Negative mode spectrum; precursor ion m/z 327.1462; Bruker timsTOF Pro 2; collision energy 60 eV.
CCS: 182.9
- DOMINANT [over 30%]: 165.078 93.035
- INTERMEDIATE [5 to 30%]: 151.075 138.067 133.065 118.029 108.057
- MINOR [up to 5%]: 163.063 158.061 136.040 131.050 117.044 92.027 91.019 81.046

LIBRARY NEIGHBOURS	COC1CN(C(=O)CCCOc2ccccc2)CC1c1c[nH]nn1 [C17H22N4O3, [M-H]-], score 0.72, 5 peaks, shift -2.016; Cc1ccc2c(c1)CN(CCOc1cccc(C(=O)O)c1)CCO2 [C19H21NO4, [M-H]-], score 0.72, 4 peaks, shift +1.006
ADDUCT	[M-H]-
CANDIDATE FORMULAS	C17H20N4O3 (-0.2 ppm), C10H17FN10O2 (+4.5 ppm), C13H16N10O (+8.0 ppm); 44 CHNOPSFCl formulas within 10 ppm
FORMULA	C17H20N4O3
PRECURSOR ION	C17H19N4O3-
FRAGMENTS	165.078 C7H9N4O-; 138.067 C6H8N3O-; 118.029 C7H4NO-; 108.057 C5H6N3-; 93.035 C6H5O-
SMILES	C=CCOc1ccccc1C(=O)NCc1nnc(C2CCOC2)[nH]1
